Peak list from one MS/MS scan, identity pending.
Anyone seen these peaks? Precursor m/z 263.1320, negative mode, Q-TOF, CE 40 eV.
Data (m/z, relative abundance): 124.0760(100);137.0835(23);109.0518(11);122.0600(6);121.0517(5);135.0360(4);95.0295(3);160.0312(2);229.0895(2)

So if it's [M-H]-, the molecule itself is 263.1320 + 1.0073 = 264.1393 Da.
13 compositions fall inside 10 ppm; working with C13H17FN4O (+2.4 ppm; RDBE 7).
The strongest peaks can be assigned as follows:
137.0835 C6H9N4-, loss of C7H7FO
122.0600 C7H8NO-, loss of C6H8FN3
121.0517 C5H5N4-, loss of C8H11FO
109.0518 C4H5N4-, loss of C9H11FO
Substructures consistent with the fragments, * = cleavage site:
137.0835 *CNc1nnc(C(C)C)[nH]1
Our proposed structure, COc1ccc(F)cc1CNc1nnc(C(C)C)[nH]1, matches the formula C13H17FN4O.
